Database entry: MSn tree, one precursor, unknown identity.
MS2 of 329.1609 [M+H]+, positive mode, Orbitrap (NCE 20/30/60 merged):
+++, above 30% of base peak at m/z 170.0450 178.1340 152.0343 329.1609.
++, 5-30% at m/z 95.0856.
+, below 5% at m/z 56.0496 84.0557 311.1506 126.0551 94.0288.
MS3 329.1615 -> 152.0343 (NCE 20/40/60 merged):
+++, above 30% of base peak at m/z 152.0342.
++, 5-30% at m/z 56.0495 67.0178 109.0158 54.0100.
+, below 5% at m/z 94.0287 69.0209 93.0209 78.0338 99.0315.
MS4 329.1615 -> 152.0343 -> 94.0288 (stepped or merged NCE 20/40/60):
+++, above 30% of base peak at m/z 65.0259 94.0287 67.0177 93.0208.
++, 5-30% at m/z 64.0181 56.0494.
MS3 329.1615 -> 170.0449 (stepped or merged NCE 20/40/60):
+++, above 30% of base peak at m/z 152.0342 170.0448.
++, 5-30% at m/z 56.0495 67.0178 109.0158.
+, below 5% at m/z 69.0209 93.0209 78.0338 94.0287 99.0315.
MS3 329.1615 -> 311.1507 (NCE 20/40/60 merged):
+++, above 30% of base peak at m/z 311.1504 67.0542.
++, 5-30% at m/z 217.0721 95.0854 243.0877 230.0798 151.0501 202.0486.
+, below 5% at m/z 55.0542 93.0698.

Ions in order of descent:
C17H21N4O3+ -(C10H15N3)-> C7H6NO3+ -(C2H2O2)-> C5H4NO+
C17H21N4O3+ -(H2O)-> C17H19N4O2+
Question: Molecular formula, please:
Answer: C17H20N4O3
Question: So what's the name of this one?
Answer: N-(5-{bicyclo[2.2.1]heptan-2-yl}-1H-pyrazol-3-yl)-4-methoxy-2-oxo-1,2-dihydropyridine-3-carboxamide
Question: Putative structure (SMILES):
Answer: COc1cc[nH]c(=O)c1C(=O)Nc1cc(C2CC3CCC2C3)[nH]n1
